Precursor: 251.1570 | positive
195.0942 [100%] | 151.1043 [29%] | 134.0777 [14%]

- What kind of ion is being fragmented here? [M+H]+
- Exact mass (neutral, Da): 250.1493
- Which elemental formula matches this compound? C11H20F2N2O2
- How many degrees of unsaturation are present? 2
- Can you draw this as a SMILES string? CC(C)(C)OC(=O)NCC1CCC(F)(F)CN1
- MS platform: Orbitrap ID-X
- Collision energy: 20% (normalized)
